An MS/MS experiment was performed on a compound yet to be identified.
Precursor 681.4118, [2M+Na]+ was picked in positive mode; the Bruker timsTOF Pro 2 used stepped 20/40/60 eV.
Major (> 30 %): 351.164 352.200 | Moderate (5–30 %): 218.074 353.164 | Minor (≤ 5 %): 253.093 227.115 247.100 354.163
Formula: C19H27N3O2
Smiles: O=C(NCc1cccc(C(=O)N2CCCC2)c1)NC1CCCCC1
